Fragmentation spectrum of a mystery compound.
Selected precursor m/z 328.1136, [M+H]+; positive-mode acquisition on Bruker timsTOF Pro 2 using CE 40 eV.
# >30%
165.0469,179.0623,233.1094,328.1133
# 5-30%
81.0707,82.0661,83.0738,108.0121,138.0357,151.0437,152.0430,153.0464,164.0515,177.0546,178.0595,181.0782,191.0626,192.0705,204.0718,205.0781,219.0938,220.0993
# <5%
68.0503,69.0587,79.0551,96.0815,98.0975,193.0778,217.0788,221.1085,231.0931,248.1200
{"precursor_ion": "C14H19FN3O3S+", "fragments": "233.1094 C13H14FN2O+, 219.0938 C12H12FN2O+, 205.0781 C11H10FN2O+, 181.0782 C9H10FN2O+, 179.0623 C9H8FN2O+, 165.0469 C8H6FN2O+, 164.0515 C9H7FNO+, 153.0464 C7H6FN2O+", "formula": "C14H18FN3O3S", "rdbe": "7", "groups": "aniline nitrogen; sulfonamide; benzene ring; piperidine; aryl fluoride", "smiles": "c12ccc(F)cc1nc(N1CCC(CNS(C)(=O)=O)CC1)o2"}
